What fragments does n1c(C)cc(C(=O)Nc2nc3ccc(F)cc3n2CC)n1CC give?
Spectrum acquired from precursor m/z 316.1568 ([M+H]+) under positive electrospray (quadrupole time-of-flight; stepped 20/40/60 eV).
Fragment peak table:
strong (>30%): 83.0605 [C4H7N2+] 111.0922 [C6H11N2+] 178.0418 [C8H5FN3O+] 206.0729 [C10H9FN3O+] 316.1575 [C16H19FN5O+]
medium (5-30%): 109.0401 [C5H5N2O+] 137.0715 [C7H9N2O+] 150.0469 [C7H5FN3+]
weak (<5%): 108.0248 180.0938 [C9H11FN3+] 288.1260 [C14H15FN5O+]
CCS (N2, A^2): 177.5
